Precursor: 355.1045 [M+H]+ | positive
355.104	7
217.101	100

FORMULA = C12H17F3N4O3S
SMILES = O=S(=O)(C1CC1)N1CCCN(Cc2nnc(C(F)(F)F)o2)CC1
NAME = 1-(cyclopropanesulfonyl)-4-{[5-(trifluoromethyl)-1,3,4-oxadiazol-2-yl]methyl}-1,4-diazepane
INSTRUMENT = Orbitrap ID-X
COLLISION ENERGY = NCE 15
